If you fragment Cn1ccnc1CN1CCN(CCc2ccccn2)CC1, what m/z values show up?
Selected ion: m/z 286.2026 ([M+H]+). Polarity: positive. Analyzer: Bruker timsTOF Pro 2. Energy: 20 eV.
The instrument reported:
(95.061, 5), (98.084, 4), (111.092, 5), (181.146, 5), (193.146, 100), (204.150, 13), (286.203, 48)
Collision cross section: 167.7
